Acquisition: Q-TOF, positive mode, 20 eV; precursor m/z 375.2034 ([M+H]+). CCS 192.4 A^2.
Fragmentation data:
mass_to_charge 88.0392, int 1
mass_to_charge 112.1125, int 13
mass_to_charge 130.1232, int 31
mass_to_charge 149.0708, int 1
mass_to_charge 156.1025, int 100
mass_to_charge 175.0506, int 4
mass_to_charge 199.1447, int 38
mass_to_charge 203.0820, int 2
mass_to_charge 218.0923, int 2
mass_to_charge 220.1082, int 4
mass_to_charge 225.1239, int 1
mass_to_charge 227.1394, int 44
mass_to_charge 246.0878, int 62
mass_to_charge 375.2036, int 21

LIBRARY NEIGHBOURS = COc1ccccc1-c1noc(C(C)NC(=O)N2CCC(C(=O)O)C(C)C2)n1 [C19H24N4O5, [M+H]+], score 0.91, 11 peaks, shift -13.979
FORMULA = C19H26N4O4
PRECURSOR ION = C19H27N4O4+
SMILES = COc1ccccc1-c1noc(C(C)NC(=O)N2CCC(C(C)O)CC2)n1
NAME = 4-(1-hydroxyethyl)-N-{1-[3-(2-methoxyphenyl)-1,2,4-oxadiazol-5-yl]ethyl}piperidine-1-carboxamide
